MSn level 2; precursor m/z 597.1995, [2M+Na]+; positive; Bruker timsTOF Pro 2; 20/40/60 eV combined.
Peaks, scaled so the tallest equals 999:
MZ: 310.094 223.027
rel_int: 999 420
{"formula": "C10H17N5O3S", "precursor_ion": "C20H34N10NaO6S2+"}
